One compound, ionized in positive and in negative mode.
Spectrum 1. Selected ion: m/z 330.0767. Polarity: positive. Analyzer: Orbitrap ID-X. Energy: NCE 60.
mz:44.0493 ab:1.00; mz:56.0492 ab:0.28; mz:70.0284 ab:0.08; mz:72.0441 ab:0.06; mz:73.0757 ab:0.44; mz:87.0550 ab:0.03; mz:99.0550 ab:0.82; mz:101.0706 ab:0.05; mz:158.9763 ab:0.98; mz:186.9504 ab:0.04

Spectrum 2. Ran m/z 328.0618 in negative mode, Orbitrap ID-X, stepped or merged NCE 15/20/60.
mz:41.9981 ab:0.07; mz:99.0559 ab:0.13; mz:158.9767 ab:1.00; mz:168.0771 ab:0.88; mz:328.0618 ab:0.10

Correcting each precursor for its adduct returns 329.0694 from 330.0767 as [M+H]+; 329.0691 from 328.0618 as [M-H]-.
Neutral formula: C14H17Cl2N3O2. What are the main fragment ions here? from the [M+H]+ precursor, 158.9763 C7H5Cl2+; 99.0550 C4H7N2O+; 73.0757 C3H9N2+; 56.0492 C3H6N+; 44.0493 C2H6N+. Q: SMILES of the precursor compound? CC(Cc1ccc(Cl)cc1Cl)NC(=O)N1CCNC(=O)C1. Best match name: N-[1-(2,4-dichlorophenyl)propan-2-yl]-3-oxopiperazine-1-carboxamide.
